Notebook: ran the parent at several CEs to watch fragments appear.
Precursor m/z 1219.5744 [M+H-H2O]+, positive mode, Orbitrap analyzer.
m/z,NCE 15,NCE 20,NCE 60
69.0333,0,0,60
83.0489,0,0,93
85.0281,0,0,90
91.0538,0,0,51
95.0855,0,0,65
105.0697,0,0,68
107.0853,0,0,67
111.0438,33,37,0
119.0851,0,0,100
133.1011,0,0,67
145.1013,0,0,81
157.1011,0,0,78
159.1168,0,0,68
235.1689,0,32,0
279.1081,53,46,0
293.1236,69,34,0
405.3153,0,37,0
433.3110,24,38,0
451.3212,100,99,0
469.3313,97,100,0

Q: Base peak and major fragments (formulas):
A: 293.1236 C12H21O8+, 279.1081 C11H19O8+, 111.0438 C6H7O2+, 85.0281 C4H5O2+, 83.0489 C5H7O+, 69.0333 C4H5O+
Q: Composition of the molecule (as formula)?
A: C58H92O28
Q: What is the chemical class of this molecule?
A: Terpene glycosides
Q: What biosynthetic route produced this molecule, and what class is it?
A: Terpenoids / Triterpenoids / Oleanane triterpenoids
Q: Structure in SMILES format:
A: CC1OC(OC2C(O)COC(OC3C(C)OC(OC4C(OC(=O)C56CCC(C)(C)CC5C5=CCC7C8(C)CC(O)C(OC9OC(C(=O)O)C(O)C(O)C9O)C(C)(CO)C8C(O)CC7(C)C5(C)CC6)OCC(O)C4O)C(O)C3O)C2O)C(O)C(O)C1O
Q: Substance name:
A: Butyroside C
Q: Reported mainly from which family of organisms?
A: Sapotaceae
